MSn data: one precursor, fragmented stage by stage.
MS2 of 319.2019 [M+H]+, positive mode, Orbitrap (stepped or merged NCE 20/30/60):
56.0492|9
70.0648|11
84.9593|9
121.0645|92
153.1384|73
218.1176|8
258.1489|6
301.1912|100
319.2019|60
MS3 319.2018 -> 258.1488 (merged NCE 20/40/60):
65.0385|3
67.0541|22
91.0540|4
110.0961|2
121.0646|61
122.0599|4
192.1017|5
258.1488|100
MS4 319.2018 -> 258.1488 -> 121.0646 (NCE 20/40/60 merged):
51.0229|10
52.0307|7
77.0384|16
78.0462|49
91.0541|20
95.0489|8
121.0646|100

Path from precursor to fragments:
C18H27N2O3+ -(C2H7NO)-> C16H20NO2+ -(C8H11NO)-> C8H9O+
- Empirical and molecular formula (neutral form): C18H26N2O3
- Can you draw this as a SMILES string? COc1ccc(CC(=O)N2CCN(CC(O)C3CC3)CC2)cc1
